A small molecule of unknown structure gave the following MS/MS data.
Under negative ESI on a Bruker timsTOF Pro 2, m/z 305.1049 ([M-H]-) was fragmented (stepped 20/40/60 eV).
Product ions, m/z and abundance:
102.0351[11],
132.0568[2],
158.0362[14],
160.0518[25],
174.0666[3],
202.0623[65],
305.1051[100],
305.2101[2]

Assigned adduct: [M-H]-. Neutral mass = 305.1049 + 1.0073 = 306.1122 Da.
Accurate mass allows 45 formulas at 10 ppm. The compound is C17H14N4O2 (+1.6 ppm, 13 rings plus double bonds).
Peak-by-peak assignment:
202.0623 C10H8N3O2-, loss of C7H5N
174.0666 C9H8N3O-, loss of C8H5NO
160.0518 C8H6N3O-, loss of C9H7NO
158.0362 C8H4N3O-, loss of C9H9NO
102.0351 C7H4N-, loss of C10H9N3O2
Which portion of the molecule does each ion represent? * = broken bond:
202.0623 *C(=O)Nc1[nH]nc(-c2ccc(C)o2)c1C
174.0666 *Nc1[nH]nc(-c2ccc(C)o2)c1C
102.0351 *c1cccc(C#N)c1
Assigned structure Cc1ccc(-c2n[nH]c(NC(=O)c3cccc(C#N)c3)c2C)o1; molecular formula C17H14N4O2.
